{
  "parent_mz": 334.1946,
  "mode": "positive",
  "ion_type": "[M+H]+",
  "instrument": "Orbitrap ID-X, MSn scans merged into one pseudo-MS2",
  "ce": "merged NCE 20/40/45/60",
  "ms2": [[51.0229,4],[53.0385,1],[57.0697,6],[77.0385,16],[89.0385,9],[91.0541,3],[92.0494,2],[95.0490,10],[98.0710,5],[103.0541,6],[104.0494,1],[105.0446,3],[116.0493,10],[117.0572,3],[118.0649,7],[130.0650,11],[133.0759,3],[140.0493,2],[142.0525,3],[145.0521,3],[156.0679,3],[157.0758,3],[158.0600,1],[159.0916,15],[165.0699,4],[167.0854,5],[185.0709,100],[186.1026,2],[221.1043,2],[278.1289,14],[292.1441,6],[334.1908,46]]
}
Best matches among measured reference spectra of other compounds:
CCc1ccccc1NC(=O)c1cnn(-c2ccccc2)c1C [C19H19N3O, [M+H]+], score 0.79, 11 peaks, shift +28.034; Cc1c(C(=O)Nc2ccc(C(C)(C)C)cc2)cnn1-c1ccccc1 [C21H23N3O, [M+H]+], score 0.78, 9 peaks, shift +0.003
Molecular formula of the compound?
C18H27N3OS
Fragment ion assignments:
118.0649 C8H8N+, 95.0490 C6H7O+, 77.0385 C6H5+
Rings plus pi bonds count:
7
Which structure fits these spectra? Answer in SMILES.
O=C(CC1CCCC1)N1CCN(Cc2nc(C3CC3)cs2)CC1
